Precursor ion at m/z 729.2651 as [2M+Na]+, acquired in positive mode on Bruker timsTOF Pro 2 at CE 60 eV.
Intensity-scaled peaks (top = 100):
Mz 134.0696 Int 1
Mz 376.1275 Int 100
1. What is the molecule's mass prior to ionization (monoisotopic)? 353.1376
2. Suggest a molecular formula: C19H19N3O4
3. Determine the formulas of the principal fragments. 376.1275 C19H19N3NaO4+
4. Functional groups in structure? amide, lactam, benzene ring, pyridine
5. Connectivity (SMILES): CC(NC(=O)C1CC(=O)N(c2ccc3c(c2)OCO3)C1)c1ccccn1
